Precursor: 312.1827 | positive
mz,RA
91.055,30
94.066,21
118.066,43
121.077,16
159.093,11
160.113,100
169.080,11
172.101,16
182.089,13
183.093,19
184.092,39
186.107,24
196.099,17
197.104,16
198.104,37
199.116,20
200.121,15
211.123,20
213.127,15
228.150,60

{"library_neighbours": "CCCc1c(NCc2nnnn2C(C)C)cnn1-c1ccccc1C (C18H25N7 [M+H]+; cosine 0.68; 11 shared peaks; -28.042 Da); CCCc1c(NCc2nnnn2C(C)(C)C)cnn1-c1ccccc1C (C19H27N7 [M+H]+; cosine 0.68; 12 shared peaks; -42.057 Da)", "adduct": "[M+H]+", "neutral_mass": "311.1746", "formula": "C17H21N5O", "groups": "benzene ring; pyrazole", "smiles": "CCCc1c(NCc2nc(C)no2)cnn1-c1ccccc1C", "instrument": "Bruker timsTOF Pro 2", "collision_energy": "40 eV", "ccs": "176.2"}
